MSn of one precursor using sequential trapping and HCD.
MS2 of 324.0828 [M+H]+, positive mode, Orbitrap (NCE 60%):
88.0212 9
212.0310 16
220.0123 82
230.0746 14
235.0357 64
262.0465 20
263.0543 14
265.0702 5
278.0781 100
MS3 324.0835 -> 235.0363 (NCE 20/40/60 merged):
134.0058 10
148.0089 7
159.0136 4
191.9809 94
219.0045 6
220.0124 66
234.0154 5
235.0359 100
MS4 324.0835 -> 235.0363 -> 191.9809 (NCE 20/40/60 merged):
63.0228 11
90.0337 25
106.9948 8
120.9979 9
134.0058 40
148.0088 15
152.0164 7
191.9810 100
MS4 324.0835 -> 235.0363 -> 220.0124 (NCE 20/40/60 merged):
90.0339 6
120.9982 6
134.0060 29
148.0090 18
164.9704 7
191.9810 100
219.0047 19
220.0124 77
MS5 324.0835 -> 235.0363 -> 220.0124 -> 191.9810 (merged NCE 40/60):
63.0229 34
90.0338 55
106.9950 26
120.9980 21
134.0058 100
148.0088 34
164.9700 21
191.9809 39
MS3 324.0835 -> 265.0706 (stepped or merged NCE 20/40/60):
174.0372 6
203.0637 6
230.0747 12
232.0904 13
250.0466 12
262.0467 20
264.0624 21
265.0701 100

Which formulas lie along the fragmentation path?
C14H18N3O2S2+ -(C3H7NO2)-> C11H11N2S2+ -(C3H7)-> C8H4N2S2+
C14H18N3O2S2+ -(C3H7NO2)-> C11H11N2S2+ -(CH3)-> C10H8N2S2+ -(C2H4)-> C8H4N2S2+
- Elemental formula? C14H17N3O2S2
- Structural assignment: C1CCc2c(sc3nc(SC)nc(N(C)CC(=O)O)c23)C1
